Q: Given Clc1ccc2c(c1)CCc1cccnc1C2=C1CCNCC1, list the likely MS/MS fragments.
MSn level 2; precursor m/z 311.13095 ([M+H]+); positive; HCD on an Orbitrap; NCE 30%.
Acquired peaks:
**dominant (> 30 %)** 259.13622 [C19H17N+]; 294.10566 [C19H17ClN+]
**intermediate (5–30 %)** 282.10545 [C18H17ClN+]; 311.13221 [C19H20ClN2+]; 258.12845 [C19H16N+]
**minor (≤ 5 %)** 279.08202 [C18H14ClN+]; 267.08182 [C17H14ClN+]
